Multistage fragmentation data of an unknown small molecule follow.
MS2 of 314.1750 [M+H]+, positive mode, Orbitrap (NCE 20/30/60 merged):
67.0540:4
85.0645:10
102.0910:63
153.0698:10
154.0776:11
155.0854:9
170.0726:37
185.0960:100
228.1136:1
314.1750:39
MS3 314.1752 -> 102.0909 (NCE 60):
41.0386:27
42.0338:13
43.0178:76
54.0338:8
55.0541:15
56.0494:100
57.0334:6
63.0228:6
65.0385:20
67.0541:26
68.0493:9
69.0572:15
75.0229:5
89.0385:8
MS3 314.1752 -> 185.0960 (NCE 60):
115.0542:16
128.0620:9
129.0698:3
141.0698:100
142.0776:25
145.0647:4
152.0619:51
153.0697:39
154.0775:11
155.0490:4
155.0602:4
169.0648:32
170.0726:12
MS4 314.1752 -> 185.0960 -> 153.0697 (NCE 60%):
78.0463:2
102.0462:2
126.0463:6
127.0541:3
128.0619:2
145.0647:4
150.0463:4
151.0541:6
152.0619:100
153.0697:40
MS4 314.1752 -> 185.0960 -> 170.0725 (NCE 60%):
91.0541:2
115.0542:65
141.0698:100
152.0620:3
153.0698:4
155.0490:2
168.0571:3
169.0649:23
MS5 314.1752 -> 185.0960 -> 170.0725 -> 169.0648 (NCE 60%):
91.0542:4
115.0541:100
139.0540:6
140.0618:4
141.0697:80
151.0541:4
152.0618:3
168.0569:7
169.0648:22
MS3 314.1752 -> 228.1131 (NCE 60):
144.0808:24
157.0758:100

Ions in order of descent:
C19H24NO3+ -(C14H12O2)-> C5H12NO+
C19H24NO3+ -(C6H11NO2)-> C13H13O+ -(CH4O)-> C12H9+
C19H24NO3+ -(C6H11NO2)-> C13H13O+ -(CH3)-> C12H10O+ -(H)-> C12H9O+
formula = C19H23NO3
smiles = O(C)c1ccc2cc(C(C)C(=O)NCC3CCCO3)ccc2c1
